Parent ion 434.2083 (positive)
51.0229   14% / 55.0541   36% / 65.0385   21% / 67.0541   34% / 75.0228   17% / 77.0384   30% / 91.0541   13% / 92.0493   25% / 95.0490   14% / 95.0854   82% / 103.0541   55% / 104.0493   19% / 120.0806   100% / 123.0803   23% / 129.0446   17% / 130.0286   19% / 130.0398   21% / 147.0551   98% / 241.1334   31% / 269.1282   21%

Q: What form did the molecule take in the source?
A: [M+H]+
Q: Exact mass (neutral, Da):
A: 433.2002
Q: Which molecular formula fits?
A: C25H27N3O4
Q: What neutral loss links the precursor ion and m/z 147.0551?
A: C17H21NO3
Q: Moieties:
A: carboxylic acid, amide, benzene ring, pyrimidine
Q: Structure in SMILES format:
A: O=C(NC(Cc1ccccc1)C(=O)O)C1CCC(Cn2cnc3ccccc3c2=O)CC1
Q: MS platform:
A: Orbitrap ID-X, MSn scans merged into one pseudo-MS2
Q: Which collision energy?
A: merged NCE 20/30/40/60
